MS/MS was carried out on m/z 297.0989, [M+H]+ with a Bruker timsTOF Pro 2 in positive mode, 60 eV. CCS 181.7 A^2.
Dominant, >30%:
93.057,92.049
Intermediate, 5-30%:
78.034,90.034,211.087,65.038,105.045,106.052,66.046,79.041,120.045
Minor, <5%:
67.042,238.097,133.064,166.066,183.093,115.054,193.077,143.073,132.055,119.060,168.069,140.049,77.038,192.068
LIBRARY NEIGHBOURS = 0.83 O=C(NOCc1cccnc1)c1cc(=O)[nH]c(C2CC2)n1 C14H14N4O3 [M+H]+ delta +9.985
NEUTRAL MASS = 296.0909
CANDIDATE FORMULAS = C12H13FN4O4 (-1.6 ppm), C15H12N4O3 (+2.3 ppm), C15H20O2S2 (+3.9 ppm); 40 CHNOPSFCl formulas within 10 ppm
FORMULA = C15H12N4O3
FRAGMENTS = 211.087 C13H11N2O+, 93.057 C6H7N+, 92.049 C6H6N+, 90.034 C6H4N+, 78.034 C5H4N+
NAME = 6-methyl-N-[4-(5-oxo-4,5-dihydro-1,2,4-oxadiazol-3-yl)phenyl]pyridine-3-carboxamide
SMILES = Cc1ccc(C(=O)Nc2ccc(-c3noc(=O)[nH]3)cc2)cn1
